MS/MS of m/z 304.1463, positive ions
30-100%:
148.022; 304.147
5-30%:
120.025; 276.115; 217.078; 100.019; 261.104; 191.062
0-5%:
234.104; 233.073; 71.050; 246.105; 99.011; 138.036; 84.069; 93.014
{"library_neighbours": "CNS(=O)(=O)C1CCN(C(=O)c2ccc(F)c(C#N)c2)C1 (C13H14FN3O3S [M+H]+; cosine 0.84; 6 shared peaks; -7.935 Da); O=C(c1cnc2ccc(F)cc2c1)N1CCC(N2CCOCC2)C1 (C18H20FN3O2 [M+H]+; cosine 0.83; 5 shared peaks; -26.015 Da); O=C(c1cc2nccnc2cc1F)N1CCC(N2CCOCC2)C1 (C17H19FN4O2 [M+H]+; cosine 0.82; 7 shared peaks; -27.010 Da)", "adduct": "[M+H]+", "candidate_formulas": "C11H21F4N3S (-0.7 ppm), C7H20F2N7O2P (+2.0 ppm), C16H18FN3O2 (+2.4 ppm), C11H21N5O3S (+8.3 ppm), C9H23F2N5S2 (+9.0 ppm); 27 CHNOPSFCl formulas within 10 ppm", "formula": "C16H18FN3O2", "fragments": "276.115 C14H15FN3O2+; 217.078 C12H10FN2O+; 120.025 C7H3FN+", "neutral_losses": "C2H4 (ethylene) to 276.115", "smiles": "N#Cc1cc(C(=O)N2CCN(C3CCOC3)CC2)ccc1F", "instrument": "Bruker timsTOF Pro 2", "collision_energy": "20/40/60 eV combined", "ccs": "180.0"}
